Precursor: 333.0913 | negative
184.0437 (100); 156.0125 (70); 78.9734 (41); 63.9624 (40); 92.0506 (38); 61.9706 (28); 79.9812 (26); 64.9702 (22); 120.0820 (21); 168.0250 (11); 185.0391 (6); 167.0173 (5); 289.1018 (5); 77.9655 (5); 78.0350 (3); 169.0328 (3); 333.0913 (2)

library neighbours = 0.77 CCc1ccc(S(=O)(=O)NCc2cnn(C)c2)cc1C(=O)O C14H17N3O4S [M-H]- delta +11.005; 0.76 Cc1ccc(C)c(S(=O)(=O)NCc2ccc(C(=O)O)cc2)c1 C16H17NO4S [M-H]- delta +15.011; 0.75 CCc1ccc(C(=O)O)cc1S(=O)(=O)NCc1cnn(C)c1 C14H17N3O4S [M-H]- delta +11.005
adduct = [M-H]-
neutral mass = 334.0987
formula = C16H18N2O4S
precursor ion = C16H17N2O4S-
smiles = CCc1ccc(S(=O)(=O)NC(C)c2cccnc2)cc1C(=O)O
instrument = Orbitrap ID-X, MSn scans merged into one pseudo-MS2
collision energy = stepped or merged NCE 20/30/40/60
